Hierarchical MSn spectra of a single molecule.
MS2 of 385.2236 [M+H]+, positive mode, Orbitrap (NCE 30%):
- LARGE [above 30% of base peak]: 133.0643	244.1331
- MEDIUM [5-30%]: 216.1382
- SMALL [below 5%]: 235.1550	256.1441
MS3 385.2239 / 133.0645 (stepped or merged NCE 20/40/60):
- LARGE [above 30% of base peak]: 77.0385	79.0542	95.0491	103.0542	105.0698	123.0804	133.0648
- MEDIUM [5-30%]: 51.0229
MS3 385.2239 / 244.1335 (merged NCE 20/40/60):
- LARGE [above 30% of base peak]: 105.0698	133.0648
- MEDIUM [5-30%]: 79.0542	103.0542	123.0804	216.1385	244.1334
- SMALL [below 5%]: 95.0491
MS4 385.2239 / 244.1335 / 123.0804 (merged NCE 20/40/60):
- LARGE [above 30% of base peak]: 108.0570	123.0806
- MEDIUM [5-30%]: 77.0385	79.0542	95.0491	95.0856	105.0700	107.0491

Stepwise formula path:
C21H29N4O3+, minus C12H20N4O2 gives C9H9O+
C21H29N4O3+, minus C6H11N3O gives C15H18NO2+
- Which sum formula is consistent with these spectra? C21H28N4O3
- SMILES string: COCCn1ccc(NC(=O)C2CCCN(C(=O)c3cc(C)cc(C)c3)C2)n1
